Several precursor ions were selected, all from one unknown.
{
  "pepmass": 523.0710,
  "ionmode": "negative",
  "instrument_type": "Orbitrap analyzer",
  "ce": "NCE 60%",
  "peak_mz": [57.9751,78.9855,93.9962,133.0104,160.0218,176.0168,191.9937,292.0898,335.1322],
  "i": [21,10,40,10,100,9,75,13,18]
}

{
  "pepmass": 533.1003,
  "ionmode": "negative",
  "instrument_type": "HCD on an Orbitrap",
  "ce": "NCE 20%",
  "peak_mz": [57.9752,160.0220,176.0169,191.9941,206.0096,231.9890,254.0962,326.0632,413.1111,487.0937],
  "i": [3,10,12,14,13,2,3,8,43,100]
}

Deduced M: 488.1016 from 523.0710 as [M+Cl]-; 488.1021 from 533.1003 as [M+HCOO]-.
1. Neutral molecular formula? C22H24N4O3S3
2. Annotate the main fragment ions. from the [M+Cl]- precursor, 93.9962 CH4NO2S-; 78.9855 CH3O2S-; 57.9751 CNS-
3. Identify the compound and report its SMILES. c1(SCC(=O)Nc2ccccc2N2CCN(S(C)(=O)=O)CC2)nc(-c2ccccc2)cs1
